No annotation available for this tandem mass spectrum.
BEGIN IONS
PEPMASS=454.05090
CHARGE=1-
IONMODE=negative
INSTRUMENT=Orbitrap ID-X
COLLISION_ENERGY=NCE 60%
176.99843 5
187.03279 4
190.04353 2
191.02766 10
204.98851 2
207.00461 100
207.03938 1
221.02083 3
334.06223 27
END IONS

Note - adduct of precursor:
[M+HCOO]-
Exact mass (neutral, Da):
409.0530
Top-ranked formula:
C18H14F3N3OS2
What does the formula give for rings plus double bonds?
12
Molecular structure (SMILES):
O=C(CSc1ncnc2sc3c(c12)CCC3)Nc1cccc(C(F)(F)F)c1
